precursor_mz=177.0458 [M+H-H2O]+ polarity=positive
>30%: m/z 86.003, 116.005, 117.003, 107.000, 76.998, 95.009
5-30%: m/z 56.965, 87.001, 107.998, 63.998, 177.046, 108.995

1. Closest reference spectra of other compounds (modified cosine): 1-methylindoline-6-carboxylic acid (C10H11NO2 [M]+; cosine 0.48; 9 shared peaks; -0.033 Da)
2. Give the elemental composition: C9H7FN2O2
3. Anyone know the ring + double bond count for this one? 7
4. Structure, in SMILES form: Cn1nc(C(=O)O)c2cc(F)ccc21
5. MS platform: Orbitrap ID-X, MSn scans merged into one pseudo-MS2
6. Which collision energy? stepped or merged NCE 20/30/40/60
